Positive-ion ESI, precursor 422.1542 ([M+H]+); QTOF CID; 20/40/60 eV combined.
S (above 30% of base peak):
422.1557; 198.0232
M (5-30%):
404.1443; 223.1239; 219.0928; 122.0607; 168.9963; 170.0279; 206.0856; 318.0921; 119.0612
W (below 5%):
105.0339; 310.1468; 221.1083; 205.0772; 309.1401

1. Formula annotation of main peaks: 404.1443 C23H22N3O2S+; 223.1239 C15H15N2+; 219.0928 C15H11N2+; 198.0232 C8H8NO3S+; 170.0279 C7H8NO2S+; 168.9963 C7H5O3S+; 122.0607 C7H8NO+; 119.0612 C7H7N2+
2. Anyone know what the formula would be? C23H23N3O3S
3. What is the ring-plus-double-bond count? 14
4. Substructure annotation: amide, aniline nitrogen, sulfonamide, benzene ring
5. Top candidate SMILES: CNS(=O)(=O)c1cccc(C(=O)Nc2ccccc2N2CCc3ccccc3C2)c1
